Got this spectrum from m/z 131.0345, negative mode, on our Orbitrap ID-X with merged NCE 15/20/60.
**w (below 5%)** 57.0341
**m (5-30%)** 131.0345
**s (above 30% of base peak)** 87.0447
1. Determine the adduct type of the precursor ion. [M-H]-
2. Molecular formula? C5H8O4
3. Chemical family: Dicarboxylic acids and derivatives
4. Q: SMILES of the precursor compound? CC(C)(C(=O)O)C(=O)O
5. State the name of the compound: Dimethylmalonic acid
